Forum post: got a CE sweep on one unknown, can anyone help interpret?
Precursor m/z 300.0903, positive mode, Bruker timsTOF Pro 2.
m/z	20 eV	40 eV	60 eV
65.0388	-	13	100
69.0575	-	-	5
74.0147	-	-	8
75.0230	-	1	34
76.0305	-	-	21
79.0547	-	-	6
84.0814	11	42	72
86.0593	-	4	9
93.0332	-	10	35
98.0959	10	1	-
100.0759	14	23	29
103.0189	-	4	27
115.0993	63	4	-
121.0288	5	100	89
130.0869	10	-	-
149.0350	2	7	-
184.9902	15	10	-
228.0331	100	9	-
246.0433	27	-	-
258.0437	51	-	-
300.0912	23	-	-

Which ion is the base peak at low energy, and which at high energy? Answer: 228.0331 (C9H10NO4S+) and 65.0388 (C5H5+), respectively.
What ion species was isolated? [M+H]+. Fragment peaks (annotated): 258.0437 C10H12NO5S+, 246.0433 C9H12NO5S+, 228.0331 C9H10NO4S+, 184.9902 C7H5O4S+, 121.0288 C7H5O2+, 115.0993 C6H13NO+, 103.0189 C7H3O+, 100.0759 C5H10NO+. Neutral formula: C13H17NO5S. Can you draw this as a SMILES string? CCC1CN(S(=O)(=O)c2cccc(C(=O)O)c2)CCO1.
